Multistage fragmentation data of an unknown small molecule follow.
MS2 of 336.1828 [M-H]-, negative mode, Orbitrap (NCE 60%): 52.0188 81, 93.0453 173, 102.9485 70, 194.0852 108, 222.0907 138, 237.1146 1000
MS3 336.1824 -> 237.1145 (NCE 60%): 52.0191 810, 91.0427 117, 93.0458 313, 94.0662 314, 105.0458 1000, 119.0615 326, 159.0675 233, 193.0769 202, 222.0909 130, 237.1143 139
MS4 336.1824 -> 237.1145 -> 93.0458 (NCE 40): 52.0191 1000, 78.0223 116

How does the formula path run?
C19H22N5O- -(C5H9NO)-> C14H13N4-
Question: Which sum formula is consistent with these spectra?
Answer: C19H23N5O
Question: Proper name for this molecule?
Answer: N-BUTYL-2-{5,7-DIMETHYL-2-PHENYL-[1,2,4]TRIAZOLO[1,5-A]PYRIMIDIN-6-YL}ACETAMIDE
Question: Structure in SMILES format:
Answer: CCCCNC(=O)Cc1c(C)nc2nc(-c3ccccc3)nn2c1C
